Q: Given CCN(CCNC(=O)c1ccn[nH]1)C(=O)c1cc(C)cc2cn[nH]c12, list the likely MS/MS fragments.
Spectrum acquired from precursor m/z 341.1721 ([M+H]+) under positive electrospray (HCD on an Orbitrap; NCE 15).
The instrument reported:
mz = { 138.0661, 159.0556, 165.1133, 166.0975, 177.0658, 202.0973, 229.1448, 230.1288, 323.1610, 341.1715 };
rel_int = { 183, 37, 1000, 159, 158, 296, 113, 44, 175, 290 };
ann = ["C6H8N3O+", "C9H7N2O+", "C8H13N4+", "C8H12N3O+", "", "C11H12N3O+", "C13H17N4+", "C13H16N3O+", "C17H19N6O+", "C17H21N6O2+"]
